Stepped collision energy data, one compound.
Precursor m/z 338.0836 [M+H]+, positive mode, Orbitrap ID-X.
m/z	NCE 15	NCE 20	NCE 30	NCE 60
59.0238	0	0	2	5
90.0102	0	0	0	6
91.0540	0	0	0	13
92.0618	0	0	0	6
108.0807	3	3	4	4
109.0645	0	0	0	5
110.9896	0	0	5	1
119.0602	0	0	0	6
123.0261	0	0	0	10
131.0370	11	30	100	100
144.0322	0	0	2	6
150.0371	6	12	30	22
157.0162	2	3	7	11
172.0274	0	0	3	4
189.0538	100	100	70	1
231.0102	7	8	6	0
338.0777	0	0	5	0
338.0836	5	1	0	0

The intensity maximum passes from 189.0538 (C6H10ClN4O+) at low energy to 131.0370 (C5H8ClN2+) at high energy.
- Annotated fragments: 189.0538 C6H10ClN4O+; 157.0162 C6H6ClN2O+; 150.0371 C8H8NS+; 131.0370 C5H8ClN2+; 91.0540 C7H7+
- Proposed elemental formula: C14H16ClN5OS
- Predicted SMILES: Cc1ccc(NC(=S)NNC(=O)c2c(Cl)c(C)nn2C)cc1
- Record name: 2-[(4-chloro-1,3-dimethyl-1H-pyrazol-5-yl)carbonyl]-N-(4-methylphenyl)hydrazinecarbothioamide
